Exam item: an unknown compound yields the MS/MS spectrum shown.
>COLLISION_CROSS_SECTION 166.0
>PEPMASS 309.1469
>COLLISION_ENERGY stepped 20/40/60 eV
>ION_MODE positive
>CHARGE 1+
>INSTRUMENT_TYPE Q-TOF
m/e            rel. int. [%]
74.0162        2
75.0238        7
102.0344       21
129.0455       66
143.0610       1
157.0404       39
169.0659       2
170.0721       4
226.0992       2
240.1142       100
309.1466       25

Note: [M+H]+ assumed; M = 309.1469 - 1.0073 = 308.1396 Da.
Considering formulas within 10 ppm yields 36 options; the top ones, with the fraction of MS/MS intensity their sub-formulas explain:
C13H17FN6O2 -0.3 ppm, 99%
C13H25O6P +2.4 ppm, 87%
C16H16N6O +3.5 ppm, 100%
C15H26ClFOS +6.3 ppm, 86%
Equal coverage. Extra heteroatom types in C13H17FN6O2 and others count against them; C16H16N6O stands (+3.5 ppm, RDBE 12).
Consistent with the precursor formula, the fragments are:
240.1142 C14H14N3O+, loss of C2H3N3
170.0721 C10H8N3+, loss of C6H9N3O
157.0404 C9H5N2O+, loss of C7H12N4
129.0455 C8H5N2+, loss of C8H12N4O
Fragment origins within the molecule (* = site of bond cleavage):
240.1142 *CC1CCCN1C(=O)c1ccnc2ccncc12
157.0404 *C(=O)c1ccnc2ccncc12
129.0455 *c1ccnc2ccncc12
Identity: 4-[(2S)-2-[(1H-1,2,3-triazol-1-yl)methyl]pyrrolidine-1-carbonyl]-1,6-naphthyridine, C16H16N6O, structure O=C(c1ccnc2ccncc12)N1CCCC1Cn1ccnn1.
